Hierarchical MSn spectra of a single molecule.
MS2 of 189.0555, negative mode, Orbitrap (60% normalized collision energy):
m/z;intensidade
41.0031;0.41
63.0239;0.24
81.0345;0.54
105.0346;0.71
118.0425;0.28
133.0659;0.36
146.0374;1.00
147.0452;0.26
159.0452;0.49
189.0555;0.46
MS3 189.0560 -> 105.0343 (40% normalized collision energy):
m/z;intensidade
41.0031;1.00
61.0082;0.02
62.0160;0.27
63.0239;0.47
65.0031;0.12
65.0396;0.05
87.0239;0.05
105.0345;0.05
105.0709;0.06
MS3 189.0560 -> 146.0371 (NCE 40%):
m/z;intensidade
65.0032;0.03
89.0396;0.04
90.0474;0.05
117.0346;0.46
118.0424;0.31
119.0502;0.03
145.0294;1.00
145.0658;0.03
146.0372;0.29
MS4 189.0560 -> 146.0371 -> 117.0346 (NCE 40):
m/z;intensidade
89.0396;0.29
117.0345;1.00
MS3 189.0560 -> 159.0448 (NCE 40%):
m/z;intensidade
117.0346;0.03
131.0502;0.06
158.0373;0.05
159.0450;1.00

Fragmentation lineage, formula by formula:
C11H9O3- -(C2H3O)-> C9H6O2- -(CHO)-> C8H5O-
C11H9O3- -(CH2O)-> C10H7O2-
1. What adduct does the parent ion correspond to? [M-H]-
2. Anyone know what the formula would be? C11H10O3
3. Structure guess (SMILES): Cc1cc2c(C)cc(O)cc2c(=O)o1
